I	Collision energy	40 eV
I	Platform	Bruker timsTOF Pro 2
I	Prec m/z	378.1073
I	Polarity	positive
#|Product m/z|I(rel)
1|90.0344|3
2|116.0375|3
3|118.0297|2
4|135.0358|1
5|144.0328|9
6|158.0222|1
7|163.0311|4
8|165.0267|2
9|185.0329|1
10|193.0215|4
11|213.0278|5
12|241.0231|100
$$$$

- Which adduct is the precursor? [M+H]+
- Assign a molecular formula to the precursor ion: C18H15F3N3O3+
- Which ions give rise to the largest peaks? 241.0231 C10H4F3N2O2+, 213.0278 C9H4F3N2O+
- Label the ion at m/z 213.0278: C9H4F3N2O+
- Give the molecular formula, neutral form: C18H14F3N3O3
- From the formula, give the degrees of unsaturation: 12
- 2D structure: COc1ccc(C)cc1NC(=O)c1ccc(-c2noc(C(F)(F)F)n2)cc1
- Assigned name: N-(2-methoxy-5-methylphenyl)-4-[5-(trifluoromethyl)-1,2,4-oxadiazol-3-yl]benzamide
